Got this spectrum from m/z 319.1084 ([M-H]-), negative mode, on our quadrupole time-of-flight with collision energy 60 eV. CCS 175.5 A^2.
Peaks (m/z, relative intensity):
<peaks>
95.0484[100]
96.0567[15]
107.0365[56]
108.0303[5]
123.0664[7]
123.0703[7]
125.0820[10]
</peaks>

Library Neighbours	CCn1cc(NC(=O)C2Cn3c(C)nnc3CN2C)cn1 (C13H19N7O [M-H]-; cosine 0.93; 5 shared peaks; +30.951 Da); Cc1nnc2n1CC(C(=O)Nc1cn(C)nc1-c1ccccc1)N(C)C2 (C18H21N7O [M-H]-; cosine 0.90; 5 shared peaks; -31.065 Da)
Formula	C14H17ClN6O
Fragments	125.0820 C5H9N4-, 123.0664 C5H7N4-, 107.0365 C4H3N4-, 96.0567 C4H6N3-
Smiles	Cc1nnc2n1CC(C(=O)NCc1ccc(Cl)cn1)N(C)C2
Name	N-[(5-chloropyridin-2-yl)methyl]-3,7-dimethyl-5H,6H,7H,8H-[1,2,4]triazolo[4,3-a]pyrazine-6-carboxamide
